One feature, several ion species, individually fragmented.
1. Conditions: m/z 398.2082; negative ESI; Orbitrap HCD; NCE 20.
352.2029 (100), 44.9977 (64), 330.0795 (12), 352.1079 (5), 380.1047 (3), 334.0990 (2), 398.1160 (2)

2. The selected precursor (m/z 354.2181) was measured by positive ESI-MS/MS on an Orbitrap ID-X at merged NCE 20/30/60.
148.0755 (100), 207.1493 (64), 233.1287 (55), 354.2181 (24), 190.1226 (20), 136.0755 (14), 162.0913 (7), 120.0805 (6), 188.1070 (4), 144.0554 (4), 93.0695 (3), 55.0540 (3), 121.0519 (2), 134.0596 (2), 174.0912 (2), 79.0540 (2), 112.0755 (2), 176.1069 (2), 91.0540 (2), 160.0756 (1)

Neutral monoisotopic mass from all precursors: 353.2100 from 398.2082 as [M+HCOO]-, 353.2108 from 354.2181 as [M+H]+.
{"formula": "C21H27N3O2", "fragments": "from the [M+H]+ precursor, 233.1287 C13H17N2O2+; 207.1493 C12H19N2O+; 190.1226 C12H16NO+; 148.0755 C9H10NO+; 136.0755 C8H10NO+", "smiles": "COc1ccccc1N1CCC(CNC(=O)c2cc3c([nH]2)CCCC3)C1"}
